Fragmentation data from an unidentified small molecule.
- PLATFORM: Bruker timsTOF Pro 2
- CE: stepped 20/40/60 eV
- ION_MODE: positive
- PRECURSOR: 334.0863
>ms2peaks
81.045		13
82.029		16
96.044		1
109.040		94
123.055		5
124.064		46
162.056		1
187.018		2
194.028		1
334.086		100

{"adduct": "[M+H]+", "neutral_mass": "333.0783", "formula": "C15H15N3O4S", "rdbe": "10", "smiles": "COc1ccc(NS(=O)(=O)c2ccc3c(c2)CC(=O)N3C)cn1", "name": "N-(6-methoxypyridin-3-yl)-1-methyl-2-oxo-2,3-dihydro-1H-indole-5-sulfonamide"}
